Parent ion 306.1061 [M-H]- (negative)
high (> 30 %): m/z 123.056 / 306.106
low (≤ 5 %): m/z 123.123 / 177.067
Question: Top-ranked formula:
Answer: C15H15F2N3O2
Question: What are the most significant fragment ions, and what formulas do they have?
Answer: 123.056 C6H7N2O-
Question: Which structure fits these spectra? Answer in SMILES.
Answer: Cc1ncn(CCC(=O)Nc2cc(F)cc(F)c2)c(=O)c1C
Question: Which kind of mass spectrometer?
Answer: Bruker timsTOF Pro 2
Question: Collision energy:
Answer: 20 eV
Question: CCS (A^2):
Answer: 172.1
